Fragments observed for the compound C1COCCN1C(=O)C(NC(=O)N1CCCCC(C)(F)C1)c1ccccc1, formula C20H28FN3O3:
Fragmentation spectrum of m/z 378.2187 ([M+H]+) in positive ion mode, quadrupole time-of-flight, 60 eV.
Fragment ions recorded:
176.1079:433 158.0983:442 138.0917:102 116.0511:999 110.0968:94 105.0702:102 96.0447:159 95.0858:437 90.0351:328 81.0700:87
